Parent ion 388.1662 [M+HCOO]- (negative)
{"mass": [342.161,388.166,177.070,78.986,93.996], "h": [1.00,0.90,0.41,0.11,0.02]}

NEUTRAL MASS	343.1678
FORMULA	C14H25N5O3S
PRECURSOR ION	C15H26N5O5S-
FRAGMENTS	342.161 C14H24N5O3S-, 177.070 C6H13N2O2S-, 78.986 CH3O2S-
NEUTRAL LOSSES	CH2O2 (formic acid from the adduct) to 342.161
SMILES	Cc1c(C(C)NC(=O)NC2CCN(S(C)(=O)=O)CC2)cnn1C
NAME	3-[1-(1,5-dimethyl-1H-pyrazol-4-yl)ethyl]-1-(1-methanesulfonylpiperidin-4-yl)urea
INSTRUMENT	Bruker timsTOF Pro 2
COLLISION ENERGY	20/40/60 eV combined
CCS	191.7
